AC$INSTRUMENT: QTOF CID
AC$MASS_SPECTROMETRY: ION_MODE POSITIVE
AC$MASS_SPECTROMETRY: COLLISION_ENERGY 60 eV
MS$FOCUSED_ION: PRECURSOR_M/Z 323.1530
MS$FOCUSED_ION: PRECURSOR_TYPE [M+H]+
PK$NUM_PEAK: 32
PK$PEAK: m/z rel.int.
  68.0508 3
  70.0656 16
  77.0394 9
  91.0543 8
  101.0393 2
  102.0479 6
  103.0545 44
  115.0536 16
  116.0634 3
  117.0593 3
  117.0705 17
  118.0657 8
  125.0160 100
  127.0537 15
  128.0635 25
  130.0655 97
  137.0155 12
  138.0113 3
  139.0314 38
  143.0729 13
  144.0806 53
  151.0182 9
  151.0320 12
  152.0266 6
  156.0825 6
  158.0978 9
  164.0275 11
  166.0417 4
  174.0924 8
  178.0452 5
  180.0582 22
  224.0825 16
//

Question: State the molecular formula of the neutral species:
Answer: C17H23ClN2O2
Question: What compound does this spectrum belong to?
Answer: 2-[2-(2-chlorophenyl)morpholin-4-yl]-1-(pyrrolidin-1-yl)propan-1-one
Question: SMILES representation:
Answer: C(=O)(C(C)N1CCOC(c2ccccc2Cl)C1)N1CCCC1
